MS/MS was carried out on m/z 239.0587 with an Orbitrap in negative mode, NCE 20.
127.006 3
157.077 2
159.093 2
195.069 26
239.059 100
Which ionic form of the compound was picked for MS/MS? [M-H]-
Computed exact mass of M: 240.0666
Which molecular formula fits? C11H13ClN2O2
PRECURSOR_FORMULA: C11H12ClN2O2-
Connectivity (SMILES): O=C(O)C1CCN(c2ccc(Cl)cn2)CC1
Name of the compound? 1-(5-chloropyridin-2-yl)piperidine-4-carboxylic acid
